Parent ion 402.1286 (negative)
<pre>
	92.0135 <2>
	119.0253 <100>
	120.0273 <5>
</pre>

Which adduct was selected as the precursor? [M+HCOO]-
Deduce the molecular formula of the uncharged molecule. C16H18F3N3O3
What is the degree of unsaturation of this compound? 8
Translate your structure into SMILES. C1CC(NC(=O)COCC(F)(F)F)CCC1Oc1ccc(C#N)cn1
Instrument: Bruker timsTOF Pro 2
Which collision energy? 60 eV
CCS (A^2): 207.6
